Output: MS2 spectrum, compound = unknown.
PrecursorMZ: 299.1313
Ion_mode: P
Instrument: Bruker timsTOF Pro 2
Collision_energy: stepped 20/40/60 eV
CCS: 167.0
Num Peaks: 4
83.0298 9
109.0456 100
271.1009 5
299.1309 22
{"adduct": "[M+H]+", "neutral_mass": "298.1230", "precursor_ion": "C16H16FN4O+", "neutral_losses": "C2H4 (ethylene) to 271.1009", "formula": "C16H15FN4O", "groups": "aniline nitrogen; benzene ring; pyrimidine; aryl fluoride", "smiles": "Cc1noc2ncnc(N(Cc3ccc(F)cc3)C3CC3)c12"}
